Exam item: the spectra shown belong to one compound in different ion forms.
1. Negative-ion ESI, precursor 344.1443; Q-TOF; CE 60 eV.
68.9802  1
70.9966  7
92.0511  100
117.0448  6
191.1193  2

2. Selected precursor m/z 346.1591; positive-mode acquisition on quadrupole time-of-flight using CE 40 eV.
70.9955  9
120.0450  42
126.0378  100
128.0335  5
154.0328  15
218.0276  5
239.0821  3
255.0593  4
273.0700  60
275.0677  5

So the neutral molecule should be 345.1516 from 344.1443 as [M-H]-, 345.1518 from 346.1591 as [M+H]+.
What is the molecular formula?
C18H23N3O2S
What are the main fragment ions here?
from the [M-H]- precursor, 117.0448 C7H5N2-, 92.0511 C6H6N-
What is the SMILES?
CCc1nc(CC(=O)Nc2ccccc2C(=O)NC(C)CC)cs1
